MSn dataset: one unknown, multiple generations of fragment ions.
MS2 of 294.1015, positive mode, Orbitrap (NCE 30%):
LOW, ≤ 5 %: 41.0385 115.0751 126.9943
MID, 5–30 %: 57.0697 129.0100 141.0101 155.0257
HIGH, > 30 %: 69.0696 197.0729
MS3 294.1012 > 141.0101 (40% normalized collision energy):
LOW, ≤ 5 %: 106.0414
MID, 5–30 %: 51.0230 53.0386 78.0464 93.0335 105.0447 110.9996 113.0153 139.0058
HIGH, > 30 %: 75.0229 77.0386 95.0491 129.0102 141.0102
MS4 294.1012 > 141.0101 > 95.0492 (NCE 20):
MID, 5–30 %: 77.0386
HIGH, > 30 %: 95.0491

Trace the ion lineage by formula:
C14H17ClN3O2+ -(C7H11N3O)-> C7H6ClO+
{"adduct": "[M+H]+", "formula": "C14H16ClN3O2", "class": "Benzenoids > Phenol ethers", "smiles": "CC(C)(C)C(=O)C(Oc1ccc(Cl)cc1)n1cncn1", "name": "triadimefon"}
